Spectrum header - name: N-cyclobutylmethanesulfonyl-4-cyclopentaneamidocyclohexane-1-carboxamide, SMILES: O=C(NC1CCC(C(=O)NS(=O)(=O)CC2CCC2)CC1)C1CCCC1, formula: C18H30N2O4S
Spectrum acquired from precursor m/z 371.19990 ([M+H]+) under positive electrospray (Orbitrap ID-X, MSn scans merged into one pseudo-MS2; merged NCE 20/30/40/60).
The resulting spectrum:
126.09110 [100] (C7H12NO+); 69.06959 [30] (C5H9+); 55.05419 [17] (C4H7+); 44.01311 [14] (CH2NO+); 83.08541 [12] (C6H11+); 81.06976 [11] (C6H9+); 275.14267 [10] (C12H23N2O3S+); 79.05415 [3] (C6H7+); 97.06438 [3] (C6H9O+); 234.05835 [3]; 222.14887 [3] (C13H20NO2+); 105.06973 [3]; 371.20029 [3] (C18H31N2O4S+); 108.08066 [2] (C7H10N+); 41.03855 [2] (C3H5+); 257.13186 [2] (C12H21N2O2S+)
